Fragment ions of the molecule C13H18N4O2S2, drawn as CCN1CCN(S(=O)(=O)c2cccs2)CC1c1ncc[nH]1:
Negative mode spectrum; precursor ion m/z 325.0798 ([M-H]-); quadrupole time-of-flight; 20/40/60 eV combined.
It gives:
mz 77.966 intensity 8 [NO2S-]; mz 81.046 intensity 2 [C4H5N2-]; mz 82.997 intensity 38 [C4H3S-]; mz 107.050 intensity 6; mz 136.088 intensity 29 [C7H10N3-]; mz 146.958 intensity 32 [C4H3O2S2-]; mz 161.969 intensity 36 [C4H4NO2S2-]; mz 179.130 intensity 4 [C9H15N4-]; mz 231.026 intensity 3 [C8H11N2O2S2-]; mz 325.081 intensity 100 [C13H17N4O2S2-]
